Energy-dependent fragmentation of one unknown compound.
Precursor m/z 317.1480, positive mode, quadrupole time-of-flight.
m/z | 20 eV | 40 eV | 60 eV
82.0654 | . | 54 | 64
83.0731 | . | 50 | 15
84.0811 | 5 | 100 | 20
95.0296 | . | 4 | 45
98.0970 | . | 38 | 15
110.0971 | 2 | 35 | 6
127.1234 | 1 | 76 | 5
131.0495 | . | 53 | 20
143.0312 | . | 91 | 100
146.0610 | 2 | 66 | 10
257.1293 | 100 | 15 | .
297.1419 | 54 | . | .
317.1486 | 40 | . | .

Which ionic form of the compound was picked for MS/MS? [M+H]+
Top-ranked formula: C15H19F3N2O2
Putative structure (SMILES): CC(Oc1ccccc1C(F)(F)F)C(=O)N1CCC(CN)C1
What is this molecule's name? 1-[3-(aminomethyl)pyrrolidin-1-yl]-2-[2-(trifluoromethyl)phenoxy]propan-1-one
